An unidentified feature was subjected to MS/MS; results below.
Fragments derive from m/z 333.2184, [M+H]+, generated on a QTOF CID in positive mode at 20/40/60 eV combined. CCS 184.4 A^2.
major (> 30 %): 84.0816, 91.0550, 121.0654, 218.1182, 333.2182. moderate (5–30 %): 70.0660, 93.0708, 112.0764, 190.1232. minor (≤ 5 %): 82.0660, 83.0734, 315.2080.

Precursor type [M+H]+; M(neutral) = 333.2184 - 1.0073 = 332.2111 Da.
Candidates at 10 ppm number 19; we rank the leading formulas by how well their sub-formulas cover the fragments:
C19H28N2O3 +3.4 ppm, 61%
C13H29N6O2P +6.5 ppm, 49%
C12H25FN8O2 +8.0 ppm, 48%
C12H28N8OS +1.3 ppm, 31%
C14H26F2N6O -7.5 ppm, 30%
The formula C19H28N2O3 best accounts for the observed fragments, at +3.4 ppm and RDBE 7.
My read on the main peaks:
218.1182 C13H16NO2+, loss of C6H13NO
190.1232 C12H16NO+, loss of C7H13NO2
121.0654 C8H9O+, loss of C11H20N2O2
112.0764 C6H10NO+, loss of C13H19NO2
93.0708 C7H9+, loss of C12H20N2O3
91.0550 C7H7+, loss of C12H22N2O3; benzyl/tropylium
84.0816 C5H10N+, loss of C14H19NO3
70.0660 C4H8N+, loss of C15H21NO3; pyrrolinium (proline/pyrrolidine immonium)
Structural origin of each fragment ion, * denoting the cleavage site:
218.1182 *Cc1ccccc1OCC(=O)N1CCCC1
121.0654 *COc1ccccc1C*
112.0764 *CC(=O)N1CCCC1
93.0708 *Cc1ccccc1*
Everything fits O=C(COc1ccccc1CNC1CCC(O)CC1)N1CCCC1, a C19H28N2O3 molecule.
